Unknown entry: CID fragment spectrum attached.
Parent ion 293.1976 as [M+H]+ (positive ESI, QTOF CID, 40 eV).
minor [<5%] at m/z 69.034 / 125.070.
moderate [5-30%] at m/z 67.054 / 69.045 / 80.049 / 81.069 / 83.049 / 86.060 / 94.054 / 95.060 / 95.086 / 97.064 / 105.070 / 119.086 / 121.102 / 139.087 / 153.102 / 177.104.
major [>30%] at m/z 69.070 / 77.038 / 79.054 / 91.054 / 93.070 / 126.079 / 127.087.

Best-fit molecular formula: C15H24N4O2. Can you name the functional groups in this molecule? secondary amine. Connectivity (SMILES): CC1(C)CC2(CO1)CC(NC1COCC1n1ccnn1)C2.
